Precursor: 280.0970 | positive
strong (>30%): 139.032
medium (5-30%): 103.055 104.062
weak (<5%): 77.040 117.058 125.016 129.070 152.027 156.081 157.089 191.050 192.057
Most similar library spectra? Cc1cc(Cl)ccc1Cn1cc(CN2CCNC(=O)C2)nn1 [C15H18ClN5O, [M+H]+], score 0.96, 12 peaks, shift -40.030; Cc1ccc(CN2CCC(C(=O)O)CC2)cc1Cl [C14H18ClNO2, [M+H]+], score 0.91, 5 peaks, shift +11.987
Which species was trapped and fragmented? [M+H]+
Molecular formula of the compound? C12H14ClN5O
Give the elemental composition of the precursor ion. C12H15ClN5O+
Peak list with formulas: 139.032 C8H8Cl+, 104.062 C8H8+, 103.055 C8H7+, 77.040 C6H5+
Fingerprint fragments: 77.040 = phenyl
Report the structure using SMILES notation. Cc1cc(Cl)ccc1Cn1cc(CNC(N)=O)nn1
Which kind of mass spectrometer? Bruker timsTOF Pro 2
Collision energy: 40 eV
Collision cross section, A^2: 166.2
